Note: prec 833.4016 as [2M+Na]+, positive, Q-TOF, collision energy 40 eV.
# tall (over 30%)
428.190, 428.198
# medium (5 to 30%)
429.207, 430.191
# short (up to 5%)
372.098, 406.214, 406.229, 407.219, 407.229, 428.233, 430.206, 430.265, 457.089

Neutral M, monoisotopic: 405.2052
Top-ranked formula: C24H27N3O3
